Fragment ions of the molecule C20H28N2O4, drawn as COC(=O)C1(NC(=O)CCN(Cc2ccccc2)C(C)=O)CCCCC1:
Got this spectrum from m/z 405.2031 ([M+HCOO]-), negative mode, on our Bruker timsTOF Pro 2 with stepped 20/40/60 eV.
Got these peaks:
|| Mass || Abund || Annotation ||
|| 89.024 || 4 ||  ||
|| 104.050 || 3 || C7H6N- ||
|| 122.037 || 5 || C7H6O2- ||
|| 134.097 || 4 || C9H12N- ||
|| 148.077 || 86 || C9H10NO- ||
|| 150.092 || 2 || C9H12NO- ||
|| 210.114 || 8 || C11H16NO3- ||
|| 283.180 || 7 || C18H23N2O- ||
|| 285.160 || 2 || C17H21N2O2- ||
|| 315.218 || 37 ||  ||
|| 327.172 || 5 || C19H23N2O3- ||
|| 359.198 || 100 || C20H27N2O4- ||
CCS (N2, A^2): 198.1
